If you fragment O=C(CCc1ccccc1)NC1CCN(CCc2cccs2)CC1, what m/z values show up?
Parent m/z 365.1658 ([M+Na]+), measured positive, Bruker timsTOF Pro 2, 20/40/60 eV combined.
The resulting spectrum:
m/z | relative abundance
82.066 | 17
97.010 | 51
103.054 | 9
137.039 | 13
137.042 | 25
144.046 | 12
166.068 | 100
166.072 | 14
168.064 | 7
365.164 | 93
Collision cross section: 183.7
